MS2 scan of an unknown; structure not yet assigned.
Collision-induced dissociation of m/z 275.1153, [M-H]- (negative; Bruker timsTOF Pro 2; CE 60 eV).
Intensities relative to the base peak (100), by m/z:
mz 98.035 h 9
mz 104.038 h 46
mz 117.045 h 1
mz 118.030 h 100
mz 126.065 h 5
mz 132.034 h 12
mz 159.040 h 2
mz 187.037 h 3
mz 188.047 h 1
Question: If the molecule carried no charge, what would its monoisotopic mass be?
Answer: 276.1222
Question: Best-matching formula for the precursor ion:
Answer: C13H15N4O3-
Question: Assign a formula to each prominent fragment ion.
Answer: 132.034 C7H4N2O-; 98.035 C3H4N3O-
Question: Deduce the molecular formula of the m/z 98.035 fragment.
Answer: C3H4N3O-
Question: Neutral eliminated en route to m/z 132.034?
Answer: C6H11N2O2
Question: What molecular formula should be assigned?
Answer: C13H16N4O3
Question: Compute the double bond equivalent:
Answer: 8
Question: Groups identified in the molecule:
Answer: amide; methoxy; aniline nitrogen; benzene ring
Question: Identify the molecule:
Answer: N-ethyl-2-{[3-(3-methoxyphenyl)-1,2,4-oxadiazol-5-yl]amino}acetamide
Question: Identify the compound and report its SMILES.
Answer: CCNC(=O)CNc1nc(-c2cccc(OC)c2)no1
